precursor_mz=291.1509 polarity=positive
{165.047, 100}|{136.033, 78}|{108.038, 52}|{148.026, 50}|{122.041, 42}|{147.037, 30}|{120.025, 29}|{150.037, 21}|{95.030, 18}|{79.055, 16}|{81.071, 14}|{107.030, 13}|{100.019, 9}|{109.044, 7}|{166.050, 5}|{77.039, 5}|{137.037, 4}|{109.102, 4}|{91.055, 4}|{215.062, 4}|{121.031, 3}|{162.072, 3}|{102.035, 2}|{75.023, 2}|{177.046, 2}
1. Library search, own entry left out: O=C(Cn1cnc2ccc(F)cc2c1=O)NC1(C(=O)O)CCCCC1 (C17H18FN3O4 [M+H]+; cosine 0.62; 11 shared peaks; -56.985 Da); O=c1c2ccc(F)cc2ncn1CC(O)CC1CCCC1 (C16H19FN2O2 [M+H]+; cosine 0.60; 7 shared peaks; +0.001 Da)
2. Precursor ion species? [M+H]+
3. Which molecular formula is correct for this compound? C16H19FN2O2
4. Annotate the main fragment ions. 215.062 C12H8FN2O+, 165.047 C8H6FN2O+, 147.037 C8H4FN2+, 109.102 C8H13+, 81.071 C6H9+, 79.055 C6H7+, 77.039 C6H5+
5. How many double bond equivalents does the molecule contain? 8
6. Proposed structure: CC1(C)CC(n2ncc3cc(F)ccc3c2=O)C(C)(C)O1
7. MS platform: Bruker timsTOF Pro 2
8. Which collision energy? 60 eV
9. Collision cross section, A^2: 163.7
